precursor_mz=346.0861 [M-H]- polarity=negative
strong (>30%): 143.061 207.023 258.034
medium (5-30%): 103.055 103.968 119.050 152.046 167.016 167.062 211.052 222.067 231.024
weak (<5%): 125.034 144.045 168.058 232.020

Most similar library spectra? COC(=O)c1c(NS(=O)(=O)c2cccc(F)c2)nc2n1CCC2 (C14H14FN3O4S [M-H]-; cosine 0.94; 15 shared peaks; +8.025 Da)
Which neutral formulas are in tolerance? C16H17N3O4S (-1.7 ppm), C10H16F3N3O7 (-1.9 ppm), C8H16ClF2N7O4 (+3.9 ppm), C14H22NO5PS (-6.5 ppm), C13H27Cl2NOS2 (+6.5 ppm); 88 CHNOPSFCl formulas within 10 ppm
What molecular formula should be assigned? C16H17N3O4S
Peak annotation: 258.034 C12H8N3O2S-; 231.024 C11H7N2O2S-; 103.055 C8H7-
Deduced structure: C=Cc1ccc(S(=O)(=O)Nc2nc3n(c2C(=O)OC)CCC3)cc1
What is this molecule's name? methyl 2-(4-ethenylbenzenesulfonamido)-5H,6H,7H-pyrrolo[1,2-a]imidazole-3-carboxylate
Instrument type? Bruker timsTOF Pro 2
Energy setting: 60 eV
CCS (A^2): 185.8
